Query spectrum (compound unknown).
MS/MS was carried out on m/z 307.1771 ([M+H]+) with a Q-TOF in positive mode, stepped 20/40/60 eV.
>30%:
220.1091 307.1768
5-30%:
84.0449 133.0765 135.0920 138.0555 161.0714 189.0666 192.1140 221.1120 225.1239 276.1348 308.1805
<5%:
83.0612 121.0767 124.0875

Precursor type [M+H]+; M(neutral) = 307.1771 - 1.0073 = 306.1698 Da.
Filtering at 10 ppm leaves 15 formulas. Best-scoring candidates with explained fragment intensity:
C15H22N4O3 +2.1 ppm, 93%
C13H24F2N4S +2.8 ppm, 57%
C10H23ClN8O +4.9 ppm, 68%
C9H23N8O2P +5.4 ppm, 76%
C13H19FN8 -6.0 ppm, 18%
C15H22N4O3 accounts for the largest share of fragment intensity and is selected (+2.1 ppm, RDBE 7).
Annotated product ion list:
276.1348 C14H18N3O3+, loss of methylamine (CH5N)
225.1239 C11H17N2O3+, loss of C4H6N2
220.1091 C11H14N3O2+, loss of C4H9NO
192.1140 C10H14N3O+, loss of C5H9NO2
189.0666 C10H9N2O2+, loss of C5H14N2O
161.0714 C9H9N2O+, loss of C6H14N2O2
138.0555 C7H8NO2+, loss of C8H15N3O
135.0920 C8H11N2+, loss of C7H12N2O3
133.0765 C8H9N2+, loss of C7H14N2O3
Verdict: C1CC(=O)N(C)C(c2nccn2C)C1C(=O)N1CCCCO1 (formula C15H22N4O3).
